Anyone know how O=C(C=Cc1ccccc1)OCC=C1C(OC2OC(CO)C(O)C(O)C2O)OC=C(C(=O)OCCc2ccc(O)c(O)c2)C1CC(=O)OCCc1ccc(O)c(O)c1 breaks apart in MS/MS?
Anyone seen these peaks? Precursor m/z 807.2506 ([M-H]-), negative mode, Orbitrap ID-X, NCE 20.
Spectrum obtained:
{"mz": [429.117, 343.080, 317.101, 299.090, 163.040, 275.054, 421.128, 403.117, 207.028, 361.091, 189.019, 497.144], "RelativeIntensity": [999, 496, 490, 372, 331, 269, 237, 219, 194, 191, 187, 176], "ann": ["C22H21O9-", "C18H15O7-", "C17H17O6-", "C17H15O5-", "C9H7O3-", "C14H11O6-", "C24H21O7-", "C24H19O6-", "", "C18H17O8-", "", "C26H25O10-"]}
